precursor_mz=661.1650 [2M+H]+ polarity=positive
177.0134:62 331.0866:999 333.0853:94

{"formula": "C15H14N4O3S", "instrument": "Bruker timsTOF Pro 2", "collision_energy": "20 eV", "ccs": "253.1"}
